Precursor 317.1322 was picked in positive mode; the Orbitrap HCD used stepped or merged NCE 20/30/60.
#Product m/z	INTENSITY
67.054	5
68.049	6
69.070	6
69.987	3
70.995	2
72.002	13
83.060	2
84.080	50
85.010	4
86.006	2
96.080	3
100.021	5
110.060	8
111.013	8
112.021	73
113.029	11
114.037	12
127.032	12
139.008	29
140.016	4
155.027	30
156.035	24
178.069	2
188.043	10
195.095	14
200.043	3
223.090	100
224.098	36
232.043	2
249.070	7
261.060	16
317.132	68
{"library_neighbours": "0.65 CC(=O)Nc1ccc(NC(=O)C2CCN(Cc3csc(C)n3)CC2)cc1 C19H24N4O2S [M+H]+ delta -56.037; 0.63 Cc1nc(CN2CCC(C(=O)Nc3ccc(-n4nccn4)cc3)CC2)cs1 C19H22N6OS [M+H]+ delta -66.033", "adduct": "[M+H]+", "neutral_mass": "316.1245", "candidate_formulas": "C10H20N8S2 (-1.0 ppm), C17H20N2O2S (+1.2 ppm), C12H23F3N2S2 (-1.7 ppm), C15H22FO4P (+3.0 ppm), C16H25ClO2S (-4.6 ppm); 25 CHNOPSFCl formulas within 5 ppm", "formula": "C17H20N2O2S", "precursor_ion": "C17H21N2O2S+", "fragments": "224.098 C11H16N2OS+; 223.090 C11H15N2OS+; 155.027 C6H7N2OS+; 112.021 C5H6NS+; 84.080 C5H10N+", "rdbe": "9", "smiles": "Cc1nc(COc2ccccc2)sc1C(=O)NC1CCCC1"}
